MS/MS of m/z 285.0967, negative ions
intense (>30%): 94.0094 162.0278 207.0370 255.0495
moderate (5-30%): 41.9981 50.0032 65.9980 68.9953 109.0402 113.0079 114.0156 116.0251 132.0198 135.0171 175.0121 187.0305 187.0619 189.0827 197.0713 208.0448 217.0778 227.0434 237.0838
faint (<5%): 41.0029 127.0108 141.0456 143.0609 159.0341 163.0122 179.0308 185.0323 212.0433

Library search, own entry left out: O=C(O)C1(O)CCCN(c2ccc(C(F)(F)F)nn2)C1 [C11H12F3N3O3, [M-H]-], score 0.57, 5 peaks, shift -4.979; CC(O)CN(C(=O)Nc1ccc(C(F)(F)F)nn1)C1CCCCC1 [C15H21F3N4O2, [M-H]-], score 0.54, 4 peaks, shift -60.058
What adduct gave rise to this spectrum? [M-H]-
Write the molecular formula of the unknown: C12H13F3N4O
Can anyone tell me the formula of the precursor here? C12H12F3N4O-
Can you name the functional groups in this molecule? lactam, trifluoromethyl
SMILES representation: CCC(C)C1=NN(c2ccc(C(F)(F)F)nn2)C(=O)C1
Instrument: Orbitrap ID-X
CE: NCE 60%
